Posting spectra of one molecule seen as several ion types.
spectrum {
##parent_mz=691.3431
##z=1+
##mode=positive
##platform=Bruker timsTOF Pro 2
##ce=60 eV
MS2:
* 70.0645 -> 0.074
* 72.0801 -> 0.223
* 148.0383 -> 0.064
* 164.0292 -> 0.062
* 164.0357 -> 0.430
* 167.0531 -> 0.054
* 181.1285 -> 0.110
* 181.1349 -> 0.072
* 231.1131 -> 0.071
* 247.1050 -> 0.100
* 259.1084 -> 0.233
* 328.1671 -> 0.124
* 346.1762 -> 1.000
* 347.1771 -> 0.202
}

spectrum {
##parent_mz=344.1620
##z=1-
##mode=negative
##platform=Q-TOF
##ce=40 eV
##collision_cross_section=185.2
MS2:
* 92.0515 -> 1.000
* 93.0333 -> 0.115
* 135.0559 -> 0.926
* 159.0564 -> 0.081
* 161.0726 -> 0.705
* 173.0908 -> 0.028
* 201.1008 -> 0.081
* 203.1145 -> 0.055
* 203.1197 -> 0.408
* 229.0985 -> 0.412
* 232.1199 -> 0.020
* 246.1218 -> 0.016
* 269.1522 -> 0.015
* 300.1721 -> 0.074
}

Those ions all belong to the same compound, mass 345.1679 from 691.3431 as [2M+H]+; 345.1693 from 344.1620 as [M-H]-.
Formula	C18H23N3O4
Fragments	from the [2M+H]+ precursor, 346.1762 C18H24N3O4+, 328.1671 C18H22N3O3+, 259.1084 C14H15N2O3+, 164.0357 C8H6NO3+, 72.0801 C4H10N+
Smiles	Cc1ncc(C(=O)O)cc1C(=O)N1CCC(C(=O)N2CCCC2)CC1
Name	6-methyl-5-[4-(pyrrolidine-1-carbonyl)piperidine-1-carbonyl]pyridine-3-carboxylic acid
